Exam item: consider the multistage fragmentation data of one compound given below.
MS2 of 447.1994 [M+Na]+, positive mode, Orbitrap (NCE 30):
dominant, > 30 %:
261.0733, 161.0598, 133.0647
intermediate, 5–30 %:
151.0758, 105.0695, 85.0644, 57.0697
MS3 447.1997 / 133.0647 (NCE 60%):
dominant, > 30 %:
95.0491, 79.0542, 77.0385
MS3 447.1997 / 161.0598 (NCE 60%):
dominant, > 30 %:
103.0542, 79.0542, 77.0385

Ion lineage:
C22H32NaO8+, minus C13H23NaO7 gives C9H9O+
C22H32NaO8+, minus C12H23NaO6 gives C10H9O2+
1. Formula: C22H32O8
2. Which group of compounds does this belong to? Monoterpenoids
3. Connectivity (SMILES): CC(=O)OC1CC2C(COC(=O)CC(C)C)=COC(OC(=O)CC(C)C)C2C12CO2
4. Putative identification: Didrovaltrate
5. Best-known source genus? Valeriana
